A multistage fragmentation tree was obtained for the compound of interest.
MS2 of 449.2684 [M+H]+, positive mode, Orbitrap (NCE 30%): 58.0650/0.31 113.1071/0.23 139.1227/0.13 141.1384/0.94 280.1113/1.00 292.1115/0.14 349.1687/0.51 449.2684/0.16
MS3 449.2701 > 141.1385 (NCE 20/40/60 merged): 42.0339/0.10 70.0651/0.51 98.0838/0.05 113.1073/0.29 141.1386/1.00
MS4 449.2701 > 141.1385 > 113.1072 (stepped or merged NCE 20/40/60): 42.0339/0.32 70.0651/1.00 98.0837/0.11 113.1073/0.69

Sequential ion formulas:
C22H37N6O2S+ -(C14H20N4O2S)-> C8H17N2+ -(C2H4)-> C6H13N2+
Suggest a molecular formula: C22H36N6O2S. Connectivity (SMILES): CCOC(=O)c1sc2nc(CN(C)C)nc(N(C)CCCN3CCN(C)CC3)c2c1C.
